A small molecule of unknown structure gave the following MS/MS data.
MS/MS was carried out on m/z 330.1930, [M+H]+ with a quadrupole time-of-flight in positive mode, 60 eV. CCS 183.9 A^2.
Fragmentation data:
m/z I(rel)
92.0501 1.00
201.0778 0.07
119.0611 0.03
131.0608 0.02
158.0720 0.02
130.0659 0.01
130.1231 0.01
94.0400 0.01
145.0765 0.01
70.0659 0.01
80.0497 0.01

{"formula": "C17H23N5O2", "groups": "urea, pyridine, morpholine, pyrazole", "smiles": "CCC1(C)CN(C(=O)Nc2cnn(Cc3ccccn3)c2)CCO1"}
